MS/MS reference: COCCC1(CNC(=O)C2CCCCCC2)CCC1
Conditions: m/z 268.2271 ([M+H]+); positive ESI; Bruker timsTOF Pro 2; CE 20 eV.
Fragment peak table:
- (95.086,21) [C7H11+]
- (97.101,51) [C7H13+]
- (112.112,16) [C7H14N+]
- (125.096,7) [C8H13O+]
- (142.123,13) [C8H16NO+]
- (144.139,81) [C8H18NO+]
- (236.202,100) [C15H26NO+]
- (268.228,94) [C16H30NO2+]
Ion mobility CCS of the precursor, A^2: 167.2
